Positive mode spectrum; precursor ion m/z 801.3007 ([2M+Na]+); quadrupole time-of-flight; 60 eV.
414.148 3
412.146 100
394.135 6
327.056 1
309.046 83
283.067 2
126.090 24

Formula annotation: C17H22F3N3O4. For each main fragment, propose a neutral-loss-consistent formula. 126.090 C5H13NNaO+. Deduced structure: CCC(CO)N(C)C(=O)NC1CCN(c2cccc(OC(F)(F)F)c2)C1=O.
